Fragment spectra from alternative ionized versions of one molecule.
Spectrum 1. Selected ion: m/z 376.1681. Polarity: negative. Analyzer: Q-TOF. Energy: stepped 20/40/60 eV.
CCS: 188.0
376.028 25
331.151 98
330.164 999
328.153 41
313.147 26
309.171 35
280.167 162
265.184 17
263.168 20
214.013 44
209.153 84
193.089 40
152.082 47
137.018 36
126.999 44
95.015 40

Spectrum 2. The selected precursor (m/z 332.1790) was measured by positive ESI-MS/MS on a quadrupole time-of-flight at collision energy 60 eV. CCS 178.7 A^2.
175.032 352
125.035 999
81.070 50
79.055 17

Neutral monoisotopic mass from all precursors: 331.1699 from 376.1681 as [M+HCOO]-, 331.1717 from 332.1790 as [M+H]+.
1. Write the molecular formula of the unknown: C15H23F2N3O3
2. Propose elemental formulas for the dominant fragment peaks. from the [M+H]+ precursor, 175.032 C6H5F2N2O2+, 125.035 C5H5N2O2+, 81.070 C6H9+
3. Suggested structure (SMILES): Cn1nc(C(=O)NC(C)(CO)C2CCCCC2)cc1OC(F)F
4. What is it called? N-(2-cyclohexyl-1-hydroxypropan-2-yl)-5-(difluoromethoxy)-1-methyl-1H-pyrazole-3-carboxamide
